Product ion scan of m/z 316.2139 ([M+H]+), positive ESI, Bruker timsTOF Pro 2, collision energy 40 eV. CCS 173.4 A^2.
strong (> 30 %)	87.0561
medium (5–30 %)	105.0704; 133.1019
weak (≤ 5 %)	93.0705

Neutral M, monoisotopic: 315.2059
Give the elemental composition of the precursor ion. C17H26N5O+
Peak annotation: 133.1019 C10H13+; 87.0561 C3H7N2O+
m/z 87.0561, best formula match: C3H7N2O+
Determine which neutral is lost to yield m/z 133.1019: C7H13N5O
Give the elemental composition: C17H25N5O
In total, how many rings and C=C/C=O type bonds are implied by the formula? 8
Functional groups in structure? urea; benzene ring
Structure, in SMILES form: CCc1nncn1CCNC(=O)NC(C)(C)c1cccc(C)c1
